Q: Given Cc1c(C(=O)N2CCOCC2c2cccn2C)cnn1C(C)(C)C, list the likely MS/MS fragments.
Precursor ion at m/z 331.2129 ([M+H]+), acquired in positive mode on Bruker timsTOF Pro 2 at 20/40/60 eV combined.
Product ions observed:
+ (up to 5%) at m/z 275.151 [C14H19N4O2+].
++ (5 to 30%) at m/z 124.076 [C7H10NO+], 152.082 [C7H10N3O+], 165.103 [C9H13N2O+].
+++ (over 30%) at m/z 109.040 [C5H5N2O+], 194.093 [C9H12N3O2+].
CCS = 180.3
